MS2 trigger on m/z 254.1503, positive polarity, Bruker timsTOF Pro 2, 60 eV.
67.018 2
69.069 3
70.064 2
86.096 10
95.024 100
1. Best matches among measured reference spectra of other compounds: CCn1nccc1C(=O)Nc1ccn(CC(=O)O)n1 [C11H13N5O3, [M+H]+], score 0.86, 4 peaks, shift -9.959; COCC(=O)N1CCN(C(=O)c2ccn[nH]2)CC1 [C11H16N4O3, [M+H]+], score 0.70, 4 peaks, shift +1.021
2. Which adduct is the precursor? [M+H]+
3. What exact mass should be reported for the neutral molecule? 253.1426
4. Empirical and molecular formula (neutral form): C12H19N3O3
5. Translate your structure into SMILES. CCOC(=O)C(C)(NC(=O)c1cc[nH]n1)C(C)C
